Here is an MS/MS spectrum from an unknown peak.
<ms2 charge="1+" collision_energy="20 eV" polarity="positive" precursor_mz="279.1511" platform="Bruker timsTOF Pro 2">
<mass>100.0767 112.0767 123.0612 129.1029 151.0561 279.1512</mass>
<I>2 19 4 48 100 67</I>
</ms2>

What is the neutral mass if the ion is [M+H]+? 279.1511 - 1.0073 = 278.1438 Da.
Q: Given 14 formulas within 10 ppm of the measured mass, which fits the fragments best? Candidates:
C15H19FN2O2 +2.8 ppm, 100%
C18H18N2O +6.9 ppm, 97%
C8H16F2N8O +8.3 ppm, 100%
In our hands C15H19FN2O2 and C8H16F2N8O covered the product ions equally; we went with C15H19FN2O2 (+2.8 ppm, RDBE 7).
Fragment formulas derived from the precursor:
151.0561 C9H8FO+, loss of C6H12N2O
129.1029 C6H13N2O+, loss of C9H7FO
123.0612 C8H8F+, loss of C7H12N2O2
112.0767 C6H10NO+, loss of C9H10FNO
Putative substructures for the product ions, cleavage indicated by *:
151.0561 *C1CCOc2c(F)cccc21
129.1029 *NC(=O)C1CNCC1C
112.0767 *C(=O)C1CNCC1C
Pretty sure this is CC1CNCC1C(=O)NC1CCOc2c(F)cccc21 - formula checks out as C15H19FN2O2.
